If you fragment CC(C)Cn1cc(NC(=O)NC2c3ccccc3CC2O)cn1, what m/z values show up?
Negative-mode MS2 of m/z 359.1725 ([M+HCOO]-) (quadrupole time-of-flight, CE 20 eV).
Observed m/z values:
peaks = [(130.0663, 26, "C9H8N-"), (148.0762, 20, "C9H10NO-"), (164.0822, 6, "C8H10N3O-"), (174.0558, 28, "C10H8NO2-"), (295.1567, 96, "C17H19N4O-"), (313.1665, 100, "C17H21N4O2-")]
CCS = 194.4
